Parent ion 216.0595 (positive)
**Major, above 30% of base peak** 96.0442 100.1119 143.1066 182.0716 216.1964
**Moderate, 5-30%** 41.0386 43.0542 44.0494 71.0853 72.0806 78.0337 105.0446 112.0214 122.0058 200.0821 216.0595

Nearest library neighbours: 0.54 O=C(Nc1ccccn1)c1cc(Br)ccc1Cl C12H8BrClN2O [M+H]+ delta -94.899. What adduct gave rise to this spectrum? [M+H]+. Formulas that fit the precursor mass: C5H8F3N3O3 (+2.1 ppm), C11H9N3S (+2.3 ppm), C10H11ClFNO (+4.2 ppm); 6 CHNOPSFCl formulas within 5 ppm. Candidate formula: C11H9N3S. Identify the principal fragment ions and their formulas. 122.0058 C6H4NS+, 78.0337 C5H4N+. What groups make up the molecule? pyridine. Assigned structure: S=C(Nc1ccccn1)c1ccccn1. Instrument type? Orbitrap ID-X. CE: NCE 20/30/60 merged.
